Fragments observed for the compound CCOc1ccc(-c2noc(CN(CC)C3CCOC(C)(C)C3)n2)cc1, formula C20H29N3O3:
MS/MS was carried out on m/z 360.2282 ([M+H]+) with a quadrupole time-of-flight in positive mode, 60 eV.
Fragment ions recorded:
mz,intensity
70.066,2
83.086,24
84.081,13
85.065,63
86.097,82
95.085,4
113.096,7
114.091,100
126.128,9
173.071,3
Collision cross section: 198.6
